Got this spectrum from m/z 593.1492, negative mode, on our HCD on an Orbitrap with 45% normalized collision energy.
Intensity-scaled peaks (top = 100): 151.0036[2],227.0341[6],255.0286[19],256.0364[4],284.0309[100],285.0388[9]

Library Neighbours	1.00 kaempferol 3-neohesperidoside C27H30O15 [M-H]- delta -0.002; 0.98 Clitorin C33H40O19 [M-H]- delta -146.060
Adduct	[M-H]-
Neutral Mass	594.1585
Candidate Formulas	C17H35F4N4O8PS2 (-0.9 ppm), C29H23F4N6O2P (+1.4 ppm), C27H30O15 (-3.4 ppm), C15H31Cl2F3N8O9 (+3.6 ppm); 448 CHNOPSFCl formulas within 5 ppm
Formula	C27H30O15
Class	Flavonoids / Flavonoid glycosides
Np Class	Shikimates and Phenylpropanoids; Flavonoids
Smiles	CC1OC(OC2C(Oc3cc(O)c4c(=O)c(O)c(-c5ccc(O)cc5)oc4c3)OC(CO)C(O)C2O)C(O)C(O)C1O
Name	kaempferol-7-O-hexosyl(1-2)deoxyhexoside
